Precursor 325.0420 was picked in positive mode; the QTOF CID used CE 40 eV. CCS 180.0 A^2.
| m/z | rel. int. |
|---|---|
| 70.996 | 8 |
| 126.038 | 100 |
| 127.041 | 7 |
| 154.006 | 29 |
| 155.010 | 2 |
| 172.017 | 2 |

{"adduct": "[M+H]+", "formula": "C14H13ClN2O3S", "name": "2-chloro-4-[2-(2-ethyl-1,3-thiazol-4-yl)acetamido]benzoic acid", "smiles": "CCc1nc(CC(=O)Nc2ccc(C(=O)O)c(Cl)c2)cs1"}
